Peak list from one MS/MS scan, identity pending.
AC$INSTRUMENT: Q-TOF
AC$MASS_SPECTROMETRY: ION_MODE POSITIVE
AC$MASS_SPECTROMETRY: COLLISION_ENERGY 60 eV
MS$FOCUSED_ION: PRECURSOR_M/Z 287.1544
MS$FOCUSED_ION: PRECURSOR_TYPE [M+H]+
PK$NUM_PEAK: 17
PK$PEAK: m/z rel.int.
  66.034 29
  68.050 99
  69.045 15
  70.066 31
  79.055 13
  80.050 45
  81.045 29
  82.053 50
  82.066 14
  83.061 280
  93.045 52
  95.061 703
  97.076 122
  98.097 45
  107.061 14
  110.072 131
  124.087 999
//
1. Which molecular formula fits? C12H22N4O2S
2. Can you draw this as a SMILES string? CN(Cc1cnn(C)c1)S(=O)(=O)N1CCCCCC1
